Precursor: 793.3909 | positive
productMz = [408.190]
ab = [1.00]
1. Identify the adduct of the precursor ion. [2M+Na]+
2. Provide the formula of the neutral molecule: C21H27N3O4
3. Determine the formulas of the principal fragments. 408.190 C21H27N3NaO4+
4. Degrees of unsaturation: 10
5. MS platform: Bruker timsTOF Pro 2
6. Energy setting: 20 eV
7. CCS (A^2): 285.9
